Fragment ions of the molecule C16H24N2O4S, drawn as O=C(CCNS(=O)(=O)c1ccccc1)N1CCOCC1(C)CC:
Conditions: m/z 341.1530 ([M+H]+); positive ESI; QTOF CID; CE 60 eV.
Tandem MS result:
+++, 30-100%:
77.039 98.060
++, 5-30%:
141.001 86.061
Ion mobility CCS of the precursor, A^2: 177.9
